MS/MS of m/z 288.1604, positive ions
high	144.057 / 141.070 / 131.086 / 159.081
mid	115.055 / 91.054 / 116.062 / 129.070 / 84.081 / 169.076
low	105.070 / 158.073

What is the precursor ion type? [M+H]+
MolecularFormula: C17H21NO3
Assigned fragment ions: 144.057 C10H8O+; 141.070 C11H9+; 131.086 C10H11+
What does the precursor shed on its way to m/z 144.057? C7H14NO2
Tentative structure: Cc1ccccc1C1CC1C(=O)NC(C)(C(=O)O)C1CC1
MS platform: Bruker timsTOF Pro 2
Which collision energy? 40 eV
CCS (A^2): 171.0
